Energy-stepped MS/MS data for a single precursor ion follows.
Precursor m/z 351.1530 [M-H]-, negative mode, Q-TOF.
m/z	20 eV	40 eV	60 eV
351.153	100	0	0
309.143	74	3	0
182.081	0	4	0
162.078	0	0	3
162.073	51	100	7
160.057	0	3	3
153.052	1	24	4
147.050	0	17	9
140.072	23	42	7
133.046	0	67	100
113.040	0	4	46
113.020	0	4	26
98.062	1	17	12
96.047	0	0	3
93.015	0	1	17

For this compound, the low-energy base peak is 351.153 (C18H21F2N2O3-) and the high-energy base peak is 133.046 (C9H6F-).
1. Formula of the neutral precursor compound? C18H22F2N2O3
2. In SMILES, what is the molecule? CC(=O)N1CCCC(O)(C(=O)NCC2(c3ccc(F)cc3F)CC2)C1
